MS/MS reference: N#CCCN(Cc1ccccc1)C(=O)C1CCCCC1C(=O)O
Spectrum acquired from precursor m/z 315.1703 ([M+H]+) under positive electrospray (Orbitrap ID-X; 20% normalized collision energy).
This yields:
#Peak m/z;Int.;Ion
91.0543;100;C7H7+
120.0810;3;C8H10N+
155.0705;2;C8H11O3+
161.1075;21;C10H13N2+
297.1602;58;C18H21N2O2+
